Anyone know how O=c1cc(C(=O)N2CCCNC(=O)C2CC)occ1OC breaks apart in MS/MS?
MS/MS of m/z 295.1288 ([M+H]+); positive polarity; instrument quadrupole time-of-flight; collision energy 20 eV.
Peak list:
153.0191 3, 182.0455 6, 210.0767 100, 252.0875 4, 267.1343 84, 295.1292 69
